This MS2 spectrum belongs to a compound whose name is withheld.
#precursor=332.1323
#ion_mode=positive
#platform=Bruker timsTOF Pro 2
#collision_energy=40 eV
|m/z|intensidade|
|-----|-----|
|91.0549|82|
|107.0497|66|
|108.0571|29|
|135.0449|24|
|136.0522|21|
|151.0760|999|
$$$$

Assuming [M+H]+, subtracting the adduct gives 332.1323 - 1.0073 = 331.1250 Da for the neutral.
Filtering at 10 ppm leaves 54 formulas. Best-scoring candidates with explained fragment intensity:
C11H21N7OS2 +0.4 ppm, 100%
C13H16F3N5O2 -1.8 ppm, 100%
C18H21NO3S +2.4 ppm, 100%
C10H17N7O6 +3.0 ppm, 100%
C14H21NO8 -5.1 ppm, 100%
Both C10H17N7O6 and C18H21NO3S rationalize the MS/MS pattern to the same extent, and the correct formula is C18H21NO3S (+2.4 ppm, RDBE 9).
Fragment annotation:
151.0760 C9H11O2+, loss of C9H11NOS
107.0497 C7H7O+, loss of C11H15NO2S; hydroxybenzyl
91.0549 C7H7+, loss of C11H15NO3S; benzyl/tropylium
Fragment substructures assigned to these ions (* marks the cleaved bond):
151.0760 *Cc1ccc(OC)c(OC)c1
91.0549 *Cc1ccccc1
We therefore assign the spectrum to COc1ccc(CNC(=O)CSCc2ccccc2)cc1OC, a compound of formula C18H21NO3S.
